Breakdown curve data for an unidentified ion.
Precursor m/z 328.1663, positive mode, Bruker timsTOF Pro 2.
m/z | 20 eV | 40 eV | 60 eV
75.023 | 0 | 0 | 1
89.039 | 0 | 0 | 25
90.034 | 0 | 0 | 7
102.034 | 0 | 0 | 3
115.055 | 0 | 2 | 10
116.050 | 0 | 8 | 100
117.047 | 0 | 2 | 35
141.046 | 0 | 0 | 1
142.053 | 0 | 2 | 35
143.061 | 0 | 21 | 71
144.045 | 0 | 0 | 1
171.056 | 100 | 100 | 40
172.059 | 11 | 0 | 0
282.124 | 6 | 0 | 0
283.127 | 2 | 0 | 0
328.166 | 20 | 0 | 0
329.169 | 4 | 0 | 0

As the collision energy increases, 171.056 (C10H7N2O+) gives way to 116.050 (C8H6N+) as the dominant ion.
{"adduct": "[M+H]+", "fragments": "171.056 C10H7N2O+, 143.061 C9H7N2+, 142.053 C9H6N2+, 116.050 C8H6N+, 89.039 C7H5+", "formula": "C18H21N3O3", "smiles": "CCOC(=O)C1CCCN(C(=O)c2ccc(-n3cccn3)cc2)C1", "name": "ethyl 1-[4-(1H-pyrazol-1-yl)benzoyl]piperidine-3-carboxylate"}
